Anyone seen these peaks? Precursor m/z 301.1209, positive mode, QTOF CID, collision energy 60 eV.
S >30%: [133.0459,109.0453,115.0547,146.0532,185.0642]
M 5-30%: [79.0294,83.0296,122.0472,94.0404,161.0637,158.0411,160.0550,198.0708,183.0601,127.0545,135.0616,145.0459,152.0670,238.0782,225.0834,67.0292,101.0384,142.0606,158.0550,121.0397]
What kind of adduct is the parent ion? [M+H]+
Predicted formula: C14H13FN6O
Neutral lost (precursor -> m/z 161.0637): C4H6N5O
Are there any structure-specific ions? 109.0453 = fluorobenzyl
What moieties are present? alcohol, benzene ring, pyrrolidine, aryl fluoride
SMILES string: OC1CC(c2ccc(F)cc2)N(c2ccc3nnnn3n2)C1
